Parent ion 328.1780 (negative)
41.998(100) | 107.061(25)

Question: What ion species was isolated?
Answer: [M-H]-
Question: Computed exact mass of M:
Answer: 329.1852
Question: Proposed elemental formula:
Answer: C17H23N5O2
Question: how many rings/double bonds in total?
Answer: 9
Question: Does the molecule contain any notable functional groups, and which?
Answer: amide; pyridine; pyrazole
Question: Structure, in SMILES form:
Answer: Cc1c(C2OCCC2NC(=O)c2ccnc(N(C)C)c2)cnn1C
Question: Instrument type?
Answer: Orbitrap ID-X
Question: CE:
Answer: NCE 60
